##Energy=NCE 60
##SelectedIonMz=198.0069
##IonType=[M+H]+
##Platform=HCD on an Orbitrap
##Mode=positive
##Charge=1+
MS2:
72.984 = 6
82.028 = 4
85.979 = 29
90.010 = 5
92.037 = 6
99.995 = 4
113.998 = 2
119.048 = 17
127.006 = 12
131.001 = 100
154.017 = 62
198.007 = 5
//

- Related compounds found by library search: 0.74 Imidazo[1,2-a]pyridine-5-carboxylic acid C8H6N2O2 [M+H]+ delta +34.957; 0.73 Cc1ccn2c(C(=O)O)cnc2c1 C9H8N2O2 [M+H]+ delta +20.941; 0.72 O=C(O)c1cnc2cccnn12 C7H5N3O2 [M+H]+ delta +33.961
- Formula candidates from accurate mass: C7H4ClN3O2 (+2.1 ppm), C6H4N3O3P (+3.0 ppm), C4H5ClFN3O3 (-3.7 ppm)
- Neutral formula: C7H4ClN3O2
- What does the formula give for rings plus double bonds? 7
- Anyone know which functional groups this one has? carboxylic acid, imidazole, pyrimidine, aryl chloride
- What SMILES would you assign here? O=C(O)c1cnc2ncc(Cl)cn12
- Any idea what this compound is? 6-chloroimidazo[1,2-a]pyrimidine-3-carboxylic acid
